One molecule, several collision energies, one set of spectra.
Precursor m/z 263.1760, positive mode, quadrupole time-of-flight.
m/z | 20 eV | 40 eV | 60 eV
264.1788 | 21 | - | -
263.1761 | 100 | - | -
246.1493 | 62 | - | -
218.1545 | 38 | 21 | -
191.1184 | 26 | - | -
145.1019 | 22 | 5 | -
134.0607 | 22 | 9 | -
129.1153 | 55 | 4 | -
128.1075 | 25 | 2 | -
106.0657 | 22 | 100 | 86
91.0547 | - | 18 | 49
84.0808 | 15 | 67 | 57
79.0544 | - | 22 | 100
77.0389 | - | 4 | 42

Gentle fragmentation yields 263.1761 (C15H23N2O2+) as the main ion, while stronger fragmentation makes 79.0544 (C6H7+) the main ion.
{"adduct": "[M+H]+", "fragments": "246.1493 C15H20NO2+, 218.1545 C14H20NO+, 191.1184 C11H15N2O+, 145.1019 C11H13+, 134.0607 C8H8NO+, 129.1153 C7H15NO+, 128.1075 C7H14NO+, 106.0657 C7H8N+", "formula": "C15H22N2O2", "smiles": "CC1CN(C(C(N)=O)c2ccccc2)CC(C)(C)O1"}
